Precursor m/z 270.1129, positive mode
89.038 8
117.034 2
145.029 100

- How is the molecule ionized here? [M+H-H2O]+
- From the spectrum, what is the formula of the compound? C16H17NO4
- Major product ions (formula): 145.029 C9H5O2+, 89.038 C7H5+
- Resolved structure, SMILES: CC(CN(C(=O)c1coc2ccccc12)C1CC1)C(=O)O
- Identify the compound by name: 3-[1-(1-benzofuran-3-yl)-N-cyclopropylformamido]-2-methylpropanoic acid
- Which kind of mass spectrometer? Bruker timsTOF Pro 2
- Energy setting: 40 eV
- Collision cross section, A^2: 158.0
